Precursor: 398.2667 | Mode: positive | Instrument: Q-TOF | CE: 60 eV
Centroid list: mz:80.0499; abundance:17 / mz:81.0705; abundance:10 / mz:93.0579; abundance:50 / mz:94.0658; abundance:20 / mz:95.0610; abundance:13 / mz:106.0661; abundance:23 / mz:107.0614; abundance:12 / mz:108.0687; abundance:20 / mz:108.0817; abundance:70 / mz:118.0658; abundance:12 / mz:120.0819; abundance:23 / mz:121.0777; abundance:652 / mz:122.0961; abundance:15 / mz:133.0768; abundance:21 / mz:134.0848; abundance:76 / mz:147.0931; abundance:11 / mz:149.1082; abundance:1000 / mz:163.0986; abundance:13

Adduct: [M+H]+
Neutral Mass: 397.2590
Precursor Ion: C21H32N7O+
Fragments: 149.1082 C9H13N2+; 134.0848 C8H10N2+; 121.0777 C7H9N2+; 93.0579 C6H7N+
Formula: C21H31N7O
Rdbe: 10
Groups: amide, secondary amine, aniline nitrogen, pyrrolidine, pyrazole, pyrimidine
Smiles: CNC(=O)c1nc(C)c(C)c(N2CCC(NCc3c4c(nn3C)CCCC4)C2)n1
